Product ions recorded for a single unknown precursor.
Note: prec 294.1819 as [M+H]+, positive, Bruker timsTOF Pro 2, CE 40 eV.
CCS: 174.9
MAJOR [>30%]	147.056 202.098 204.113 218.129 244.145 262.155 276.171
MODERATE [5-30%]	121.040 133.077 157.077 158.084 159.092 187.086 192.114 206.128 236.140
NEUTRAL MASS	293.1739
FRAGMENTS	276.171 C15H22N3O2+; 262.155 C14H20N3O2+; 244.145 C14H18N3O+; 218.129 C12H16N3O+; 204.113 C11H14N3O+; 202.098 C11H12N3O+; 187.086 C11H11N2O+; 147.056 C8H7N2O+
NEUTRAL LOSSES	H2O (water) to 276.171; CH4O (methanol) to 262.155
FORMULA	C15H23N3O3
SMILES	CCCNC(=O)c1ccc(N2CC(OC)CC2CO)nc1
NAME	6-[(2S,4S)-2-(hydroxymethyl)-4-methoxypyrrolidin-1-yl]-N-propylpyridine-3-carboxamide
